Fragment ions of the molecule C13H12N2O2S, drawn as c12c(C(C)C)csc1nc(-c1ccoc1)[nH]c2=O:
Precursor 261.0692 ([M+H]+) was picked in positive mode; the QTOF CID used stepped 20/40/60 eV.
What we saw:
m=94.029 i=31, m=106.066 i=3, m=107.073 i=3, m=117.058 i=8, m=150.038 i=8, m=153.025 i=5, m=168.048 i=5, m=217.043 i=10 = C11H9N2OS+, m=218.049 i=5 = C11H10N2OS+, m=233.075 i=7 = C12H13N2OS+, m=245.038 i=4 = C12H9N2O2S+, m=261.070 i=100 = C13H13N2O2S+
Collision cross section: 156.7
